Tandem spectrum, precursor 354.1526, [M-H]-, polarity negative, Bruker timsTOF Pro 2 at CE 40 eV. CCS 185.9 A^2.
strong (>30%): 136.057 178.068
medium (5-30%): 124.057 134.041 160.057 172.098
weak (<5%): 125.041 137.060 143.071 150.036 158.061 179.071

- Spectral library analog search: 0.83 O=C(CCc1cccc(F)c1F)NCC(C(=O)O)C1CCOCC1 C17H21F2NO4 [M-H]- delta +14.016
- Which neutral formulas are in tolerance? C18H23F2NO4 (+1.0 ppm), C13H21N7O5 (-1.5 ppm), C16H25F4NOS (+1.6 ppm), C17H21N7S (+5.5 ppm), C16H22F5NO2 (+7.9 ppm); 53 CHNOPSFCl formulas within 10 ppm
- Top-ranked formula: C18H23F2NO4
- Annotated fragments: 178.068 C10H9FNO-; 172.098 C8H14NO3-; 160.057 C10H7FN-; 158.061 C10H8NO-
- Candidate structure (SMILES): O=C(CCCc1c(F)cccc1F)NCC(C(=O)O)C1CCOCC1
